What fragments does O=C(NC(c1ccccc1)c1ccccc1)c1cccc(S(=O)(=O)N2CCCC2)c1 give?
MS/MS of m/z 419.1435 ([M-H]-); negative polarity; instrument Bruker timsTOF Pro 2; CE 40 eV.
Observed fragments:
63.962	25
64.970	32
77.040	44
102.035	511
134.028	999
139.994	28
180.082	34
208.077	214
210.059	84
285.117	179
419.144	112
Collision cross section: 203.7
